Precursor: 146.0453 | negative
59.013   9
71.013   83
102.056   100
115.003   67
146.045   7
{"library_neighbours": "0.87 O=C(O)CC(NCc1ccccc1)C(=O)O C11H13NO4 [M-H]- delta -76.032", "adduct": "[M-H]-", "neutral_mass": "147.0532", "candidate_formulas": "C5H9NO4 (-4.0 ppm)", "formula": "C5H9NO4", "fragments": "115.003 C4H3O4-, 102.056 C4H8NO2-, 71.013 C3H3O2-, 59.013 C2H3O2-", "neutral_losses": "CH5N (methylamine) to 115.003; CO2 (carbon dioxide) to 102.056; C2H5NO2 (glycine) to 71.013", "class": "Organic acids and derivatives > Carboxylic acids and derivatives > Amino acids, peptides, and analogues", "smiles": "CNC(CC(=O)O)C(=O)O", "name": "N-methyl-D-aspartic acid", "instrument": "Orbitrap ID-X", "collision_energy": "NCE 30"}
